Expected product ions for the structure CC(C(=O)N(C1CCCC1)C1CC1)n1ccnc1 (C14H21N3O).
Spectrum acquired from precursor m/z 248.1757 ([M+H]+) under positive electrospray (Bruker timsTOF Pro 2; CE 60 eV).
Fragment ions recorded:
m/z=67.0549 | ab=19; m/z=68.0502 | ab=37;
m/z=69.0455 | ab=46; m/z=69.0705 | ab=37;
m/z=77.0391 | ab=24; m/z=79.0552 | ab=41;
m/z=80.0493 | ab=30; m/z=81.0705 | ab=12;
m/z=82.0660 | ab=35; m/z=83.0734 | ab=13;
m/z=84.0818 | ab=78; m/z=91.0549 | ab=25;
m/z=94.0657 | ab=21; m/z=95.0610 | ab=100;
m/z=96.0814 | ab=19; m/z=124.1125 | ab=86
